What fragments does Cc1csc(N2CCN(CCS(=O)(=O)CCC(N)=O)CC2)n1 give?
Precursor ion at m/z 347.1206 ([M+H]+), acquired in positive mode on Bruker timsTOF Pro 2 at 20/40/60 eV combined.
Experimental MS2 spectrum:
82.065 9 C5H8N+
100.022 5 C4H6NS+
114.025 13 C4H6N2S+
114.038 4 C5H8NS+
115.033 36 C4H7N2S+
127.033 11 C5H7N2S+
136.043 7 C4H10NO2S+
141.049 44 C6H9N2S+
167.064 14 C8H11N2S+
183.083 7
184.091 11 C8H14N3S+
196.091 10 C9H14N3S+
210.107 6 C10H16N3S+
276.084 38 C10H18N3O2S2+
278.080 5
347.122 100 C13H23N4O3S2+
